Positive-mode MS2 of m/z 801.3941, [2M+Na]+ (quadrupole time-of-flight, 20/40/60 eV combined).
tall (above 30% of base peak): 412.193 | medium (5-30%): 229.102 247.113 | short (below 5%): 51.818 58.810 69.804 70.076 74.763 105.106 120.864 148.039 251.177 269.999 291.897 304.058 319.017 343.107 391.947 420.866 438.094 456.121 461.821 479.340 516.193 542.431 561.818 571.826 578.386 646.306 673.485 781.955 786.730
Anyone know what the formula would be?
C17H26F3N5O2
How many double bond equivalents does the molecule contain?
6
Top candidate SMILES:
COC1(C(F)(F)F)CCN(C(=O)NC2CCc3nnc(C(C)C)n3C2)CC1
